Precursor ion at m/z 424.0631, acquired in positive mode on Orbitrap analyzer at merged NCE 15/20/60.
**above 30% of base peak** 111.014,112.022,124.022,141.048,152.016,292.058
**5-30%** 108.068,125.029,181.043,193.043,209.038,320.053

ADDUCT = [M+H]+
CANDIDATE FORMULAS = C17H17N3O6S2 (-0.1 ppm), C9H17Cl2F2N9O2S (-3.0 ppm), C16H12F2N5O5P (+3.3 ppm); 130 CHNOPSFCl formulas within 5 ppm
FORMULA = C17H17N3O6S2
PRECURSOR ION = C17H18N3O6S2+
FRAGMENTS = 292.058 C13H14N3OS2+; 181.043 C8H9N2OS+; 152.016 C7H6NOS+; 141.048 C6H9N2S+; 125.029 C6H7NS+; 124.022 C6H6NS+; 112.022 C5H6NS+; 111.014 C5H5NS+
NAME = cephapirin
SMILES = CC(=O)OCC1=C(C(=O)O)N2C(=O)C(NC(=O)CSc3ccncc3)C2SC1
